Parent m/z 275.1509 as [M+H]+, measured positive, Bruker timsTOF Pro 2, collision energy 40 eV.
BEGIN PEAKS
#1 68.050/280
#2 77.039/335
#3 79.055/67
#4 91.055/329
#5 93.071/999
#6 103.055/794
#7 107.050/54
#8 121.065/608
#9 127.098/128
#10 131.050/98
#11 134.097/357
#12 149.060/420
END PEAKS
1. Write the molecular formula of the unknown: C14H18N4O2
2. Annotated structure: Cc1ccccc1C(C(=O)O)N(C)Cc1cn(C)nn1
3. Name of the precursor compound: 2-{methyl[(1-methyl-1H-1,2,3-triazol-4-yl)methyl]amino}-2-(2-methylphenyl)acetic acid
